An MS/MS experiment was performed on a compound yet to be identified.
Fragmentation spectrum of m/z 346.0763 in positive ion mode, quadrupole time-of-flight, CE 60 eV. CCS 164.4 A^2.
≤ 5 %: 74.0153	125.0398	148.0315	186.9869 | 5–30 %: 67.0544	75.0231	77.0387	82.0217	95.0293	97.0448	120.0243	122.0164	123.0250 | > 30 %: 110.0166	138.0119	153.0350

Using [M+H]+, the arithmetic 346.0763 - 1.0073 gives 345.0690 Da for M.
Taking C14H16FNO6S from the 93 candidates at 10 ppm (+2.3 ppm error, RDBE 7).
Main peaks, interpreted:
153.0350 C8H6FO2+, loss of C6H11NO4S
138.0119 C7H3FO2+, loss of C7H14NO4S
110.0166 C6H3FO+, loss of C8H14NO5S
97.0448 C6H6F+, loss of C8H11NO6S
95.0293 C6H4F+, loss of C8H13NO6S
77.0387 C6H5+, loss of C8H12FNO6S; phenyl
75.0231 C6H3+, loss of C8H14FNO6S
Structural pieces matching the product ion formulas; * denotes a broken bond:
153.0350 *c1cccc(F)c1C(=O)OC
138.0119 *OC(=O)c1c(*)cccc1F
97.0448 *c1cccc(F)c1*
95.0293 *c1cccc(F)c1*
The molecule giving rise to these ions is COC(=O)c1c(F)cccc1S(=O)(=O)N1CCCC1(C)C(=O)O (C14H16FNO6S).
